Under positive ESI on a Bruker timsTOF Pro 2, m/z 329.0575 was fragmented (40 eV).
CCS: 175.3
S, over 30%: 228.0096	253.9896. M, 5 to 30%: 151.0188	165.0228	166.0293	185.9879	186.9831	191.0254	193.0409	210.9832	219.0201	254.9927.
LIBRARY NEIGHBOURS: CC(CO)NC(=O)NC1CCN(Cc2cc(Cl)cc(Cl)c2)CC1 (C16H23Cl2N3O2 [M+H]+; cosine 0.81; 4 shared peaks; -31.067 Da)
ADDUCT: [M+H]+
NEUTRAL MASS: 328.0494
CANDIDATE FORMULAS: C9H9FN8O3S (0.0 ppm), C13H14Cl2N4O2 (+2.6 ppm), C7H12F4N2O8 (-8.4 ppm); 106 CHNOPSFCl formulas within 10 ppm
FORMULA: C13H14Cl2N4O2
SMILES: O=C(NCCCO)Nc1ccn(-c2ccc(Cl)cc2Cl)n1
